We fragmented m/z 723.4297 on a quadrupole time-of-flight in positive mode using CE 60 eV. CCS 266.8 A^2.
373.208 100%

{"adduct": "[2M+Na]+", "formula": "C19H30N2O4"}
